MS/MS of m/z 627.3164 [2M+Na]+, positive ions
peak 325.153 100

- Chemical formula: C17H22N2O3
- Which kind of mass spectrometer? Bruker timsTOF Pro 2
- Collision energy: 40 eV
- CCS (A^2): 242.4
